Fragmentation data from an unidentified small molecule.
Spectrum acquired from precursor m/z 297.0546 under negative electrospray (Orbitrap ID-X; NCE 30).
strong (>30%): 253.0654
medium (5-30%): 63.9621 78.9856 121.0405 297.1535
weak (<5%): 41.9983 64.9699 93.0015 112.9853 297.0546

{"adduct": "[M-H]-", "formula": "C12H14N2O5S", "smiles": "O=C(NC1CCCS(=O)(=O)C1)c1ccc(C(=O)O)nc1"}
